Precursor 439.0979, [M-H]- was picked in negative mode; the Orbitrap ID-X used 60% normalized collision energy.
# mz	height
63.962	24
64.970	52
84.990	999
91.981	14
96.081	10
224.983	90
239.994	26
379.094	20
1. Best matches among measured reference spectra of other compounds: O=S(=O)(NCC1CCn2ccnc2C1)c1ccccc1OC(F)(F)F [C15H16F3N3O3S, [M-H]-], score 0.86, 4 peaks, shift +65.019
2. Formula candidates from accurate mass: C22H18ClFN4O3 (+0.1 ppm), C17H23F3N2O4S2 (+0.1 ppm), C28H21FS2 (-3.9 ppm), C17H26FO8PS (-4.2 ppm); 158 CHNOPSFCl formulas within 5 ppm
3. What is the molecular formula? C17H23F3N2O4S2
4. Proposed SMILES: O=S(=O)(NCC1(N2CCSCC2)CCOCC1)c1ccccc1OC(F)(F)F
